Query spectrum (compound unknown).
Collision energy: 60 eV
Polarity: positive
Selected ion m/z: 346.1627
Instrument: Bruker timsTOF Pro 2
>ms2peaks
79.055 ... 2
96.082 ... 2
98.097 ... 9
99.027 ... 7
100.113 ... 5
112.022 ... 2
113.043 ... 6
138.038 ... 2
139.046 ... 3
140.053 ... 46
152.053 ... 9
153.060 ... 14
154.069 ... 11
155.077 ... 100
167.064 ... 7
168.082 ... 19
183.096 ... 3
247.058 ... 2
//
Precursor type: [M+H]+
Neutral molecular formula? C15H27N3O2S2
Q: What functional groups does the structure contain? sulfonamide, piperidine, thiazole
Structure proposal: CC1CCCCN1S(=O)(=O)NCCc1nc(C(C)(C)C)cs1
